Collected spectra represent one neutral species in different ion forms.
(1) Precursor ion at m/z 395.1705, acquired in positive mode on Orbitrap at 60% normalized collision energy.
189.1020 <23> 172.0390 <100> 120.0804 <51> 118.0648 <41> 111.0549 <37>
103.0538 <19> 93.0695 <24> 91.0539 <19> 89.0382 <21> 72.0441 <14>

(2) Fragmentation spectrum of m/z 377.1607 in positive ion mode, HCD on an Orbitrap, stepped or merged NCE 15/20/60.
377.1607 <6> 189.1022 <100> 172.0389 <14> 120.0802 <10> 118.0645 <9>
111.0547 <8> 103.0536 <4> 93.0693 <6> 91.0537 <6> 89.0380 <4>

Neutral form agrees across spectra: 394.1632 from 395.1705 as [M+H]+; 394.1640 from 377.1607 as [M+H-H2O]+.
{"formula": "C21H22N4O4", "fragments": "from the [M+H]+ precursor, 172.0390 C10H6NO2+; 120.0804 C8H10N+; 118.0648 C8H8N+; 111.0549 C5H7N2O+; 93.0695 C7H9+", "name": "2'-methyl-1-[4-(1,3-oxazol-5-yl)benzoyl]-6',7'-dihydro-2'H-spiro[piperidine-4,5'-pyrano[3,2-c]pyrazol]-7'-ol", "smiles": "Cn1cc2c(n1)C(O)CC1(CCN(C(=O)c3ccc(-c4cnco4)cc3)CC1)O2"}
